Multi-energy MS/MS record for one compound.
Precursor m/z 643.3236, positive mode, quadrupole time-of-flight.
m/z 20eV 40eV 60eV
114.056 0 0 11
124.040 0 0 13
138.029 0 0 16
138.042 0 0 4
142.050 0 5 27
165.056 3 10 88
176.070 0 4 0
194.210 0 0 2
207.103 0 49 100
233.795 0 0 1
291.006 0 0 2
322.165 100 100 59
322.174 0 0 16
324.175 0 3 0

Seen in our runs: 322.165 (C17H24NO5+) tops the low-energy scan, 207.103 (C12H15O3+) tops the high-energy scan.
1. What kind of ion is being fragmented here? [2M+H]+
2. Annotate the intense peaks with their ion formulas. 322.165 C17H24NO5+, 207.103 C12H15O3+, 165.056 C9H9O3+, 142.050 C6H8NO3+, 124.040 C6H6NO2+, 114.056 C5H8NO2+
3. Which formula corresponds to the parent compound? C17H23NO5
4. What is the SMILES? CCCOc1ccc(C(=O)N2CCC(C(=O)O)C2)cc1OCC
